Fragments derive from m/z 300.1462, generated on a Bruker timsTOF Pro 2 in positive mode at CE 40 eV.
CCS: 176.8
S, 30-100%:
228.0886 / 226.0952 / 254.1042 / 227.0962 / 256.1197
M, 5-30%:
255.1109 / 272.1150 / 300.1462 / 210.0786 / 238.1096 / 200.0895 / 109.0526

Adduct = [M+H]+
Formula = C15H17N5O2
Smiles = CCn1cnc2c(Nc3ccc(OCCO)cc3)ncnc21
